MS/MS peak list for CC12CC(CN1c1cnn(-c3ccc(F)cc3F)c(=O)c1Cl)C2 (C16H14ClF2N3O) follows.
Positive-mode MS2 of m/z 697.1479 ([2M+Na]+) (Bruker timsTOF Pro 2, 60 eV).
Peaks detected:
{"mz_values": [360.068], "intensity_values": [100], "annotation": ["C16H14ClF2N3NaO+"]}
